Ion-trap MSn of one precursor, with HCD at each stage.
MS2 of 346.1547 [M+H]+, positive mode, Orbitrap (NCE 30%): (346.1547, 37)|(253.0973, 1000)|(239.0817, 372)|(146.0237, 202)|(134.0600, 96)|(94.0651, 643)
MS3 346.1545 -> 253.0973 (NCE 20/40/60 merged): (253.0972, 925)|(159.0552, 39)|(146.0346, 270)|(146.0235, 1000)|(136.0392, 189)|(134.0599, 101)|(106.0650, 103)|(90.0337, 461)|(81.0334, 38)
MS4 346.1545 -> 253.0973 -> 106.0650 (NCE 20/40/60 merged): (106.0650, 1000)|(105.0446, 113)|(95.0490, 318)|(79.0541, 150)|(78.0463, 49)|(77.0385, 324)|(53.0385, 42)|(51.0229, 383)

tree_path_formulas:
C21H20N3O2+ -(C6H7N)-> C15H13N2O2+ -(C8H5NO2)-> C7H8N+
FORMULA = C21H19N3O2
SMILES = CN(C(=O)c1cccc(NC(=O)Nc2ccccc2)c1)c1ccccc1
NAME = 3-[(anilinocarbonyl)amino]-N-methyl-N-phenylbenzamide
